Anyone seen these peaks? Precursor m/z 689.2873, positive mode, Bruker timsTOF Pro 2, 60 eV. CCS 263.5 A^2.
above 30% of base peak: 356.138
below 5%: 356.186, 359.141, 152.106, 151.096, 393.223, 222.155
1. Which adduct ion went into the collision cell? [2M+Na]+
2. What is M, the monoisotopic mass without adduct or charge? 333.1489
3. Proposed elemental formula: C17H20FN3O3
4. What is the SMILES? CC1(C)C(=O)NC(=O)N1CC(=O)N1CCC(c2ccc(F)cc2)C1
5. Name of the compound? 1-{2-[3-(4-fluorophenyl)pyrrolidin-1-yl]-2-oxoethyl}-5,5-dimethylimidazolidine-2,4-dione
